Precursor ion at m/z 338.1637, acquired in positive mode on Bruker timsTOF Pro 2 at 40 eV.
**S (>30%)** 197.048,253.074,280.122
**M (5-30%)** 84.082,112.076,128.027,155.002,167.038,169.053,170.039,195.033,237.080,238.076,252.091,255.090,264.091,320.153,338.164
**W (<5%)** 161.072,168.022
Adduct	[M+H]+
Formula	C17H24ClN3O2
Smiles	CC1CN(c2ncc(C(=O)N3CCCCC3)cc2Cl)CC(C)O1
